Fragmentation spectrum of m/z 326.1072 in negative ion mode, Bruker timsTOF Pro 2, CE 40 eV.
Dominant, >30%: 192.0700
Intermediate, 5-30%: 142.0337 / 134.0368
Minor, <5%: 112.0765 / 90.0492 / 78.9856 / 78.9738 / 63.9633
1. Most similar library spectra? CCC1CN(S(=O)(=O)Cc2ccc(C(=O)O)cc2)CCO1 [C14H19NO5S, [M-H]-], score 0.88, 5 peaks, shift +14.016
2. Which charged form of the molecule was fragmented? [M-H]-
3. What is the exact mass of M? 327.1140
4. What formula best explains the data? C15H21NO5S
5. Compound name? 3-({[(1S,2S)-2-methoxycyclohexyl]sulfamoyl}methyl)benzoic acid
6. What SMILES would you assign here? COC1CCCCC1NS(=O)(=O)Cc1cccc(C(=O)O)c1
